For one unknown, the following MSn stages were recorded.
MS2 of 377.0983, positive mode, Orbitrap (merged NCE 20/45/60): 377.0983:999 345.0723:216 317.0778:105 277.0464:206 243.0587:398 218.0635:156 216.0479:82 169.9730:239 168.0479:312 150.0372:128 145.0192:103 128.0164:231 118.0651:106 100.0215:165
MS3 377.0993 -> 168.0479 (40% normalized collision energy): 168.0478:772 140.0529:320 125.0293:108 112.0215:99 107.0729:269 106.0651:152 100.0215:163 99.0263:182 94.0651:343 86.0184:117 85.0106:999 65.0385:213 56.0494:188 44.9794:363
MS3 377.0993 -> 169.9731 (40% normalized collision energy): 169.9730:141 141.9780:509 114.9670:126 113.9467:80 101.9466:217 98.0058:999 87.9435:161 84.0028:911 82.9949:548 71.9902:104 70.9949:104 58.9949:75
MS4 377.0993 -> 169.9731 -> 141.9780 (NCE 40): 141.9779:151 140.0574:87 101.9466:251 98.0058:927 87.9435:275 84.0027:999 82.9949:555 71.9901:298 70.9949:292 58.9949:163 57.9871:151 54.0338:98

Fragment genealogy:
C18H21N2O3S2+ -(C12H17NO2)-> C6H4NOS2+ -(CO)-> C5H4NS2+
Adduct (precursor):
[M+H]+
What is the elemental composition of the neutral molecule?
C18H20N2O3S2
Proposed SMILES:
O(C)C(=O)C(CC)Sc1nc2c(c(=O)n1-c1ccc(C)cc1)SCC2
